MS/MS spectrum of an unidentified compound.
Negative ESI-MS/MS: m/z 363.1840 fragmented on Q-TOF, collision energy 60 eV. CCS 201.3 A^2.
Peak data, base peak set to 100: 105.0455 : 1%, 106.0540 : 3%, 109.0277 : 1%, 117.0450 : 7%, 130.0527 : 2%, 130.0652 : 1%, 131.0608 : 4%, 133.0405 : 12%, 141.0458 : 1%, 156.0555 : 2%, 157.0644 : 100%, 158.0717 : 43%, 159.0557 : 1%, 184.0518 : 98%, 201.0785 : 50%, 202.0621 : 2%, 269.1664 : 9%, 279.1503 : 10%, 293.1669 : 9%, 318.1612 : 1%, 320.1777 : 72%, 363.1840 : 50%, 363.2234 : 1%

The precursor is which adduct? [M-H]-. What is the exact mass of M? 364.1899. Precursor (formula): C21H23N4O2-. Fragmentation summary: 320.1777 C20H22N3O-, 201.0785 C10H9N4O-, 184.0518 C10H6N3O-, 158.0717 C9H8N3-. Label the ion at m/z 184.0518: C10H6N3O-. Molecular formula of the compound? C21H24N4O2. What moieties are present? amide, benzene ring, pyrazole. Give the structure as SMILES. NC(=O)c1ccn(-c2ccc(NC(=O)C3C4CC5CC(C4)CC3C5)cc2)n1.
